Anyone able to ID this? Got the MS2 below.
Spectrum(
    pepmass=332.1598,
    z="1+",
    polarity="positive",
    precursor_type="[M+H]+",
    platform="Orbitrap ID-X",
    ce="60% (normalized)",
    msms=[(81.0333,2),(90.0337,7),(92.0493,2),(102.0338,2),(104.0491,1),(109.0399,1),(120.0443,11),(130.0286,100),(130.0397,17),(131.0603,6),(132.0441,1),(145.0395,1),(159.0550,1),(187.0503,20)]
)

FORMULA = C17H21N3O4
SMILES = COCC1(O)CCN(C(=O)c2ccccc2-c2nc(C)no2)CC1
